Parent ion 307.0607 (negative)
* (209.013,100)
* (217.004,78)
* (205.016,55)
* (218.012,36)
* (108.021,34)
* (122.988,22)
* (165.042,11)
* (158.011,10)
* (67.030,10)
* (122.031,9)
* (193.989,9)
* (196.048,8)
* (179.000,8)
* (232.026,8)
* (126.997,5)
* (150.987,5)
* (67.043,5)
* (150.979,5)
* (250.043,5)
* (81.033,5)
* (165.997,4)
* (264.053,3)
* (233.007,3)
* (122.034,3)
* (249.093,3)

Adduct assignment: [M-H]-. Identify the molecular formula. C13H13ClN4O3. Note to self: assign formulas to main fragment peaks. 264.053 C12H11ClN3O2-, 232.026 C11H7ClN3O-, 218.012 C10H5ClN3O-, 205.016 C10H6ClN2O-, 165.042 C6H5N4O2-, 126.997 C6H4ClO-, 108.021 C4H2N3O-, 67.030 C3H3N2-. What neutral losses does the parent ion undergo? CHNO (isocyanic acid) to 264.053. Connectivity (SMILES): COc1cc(Cl)ccc1C(=O)Nc1ccn(CC(N)=O)n1. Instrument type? Bruker timsTOF Pro 2. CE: 40 eV. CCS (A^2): 171.8.
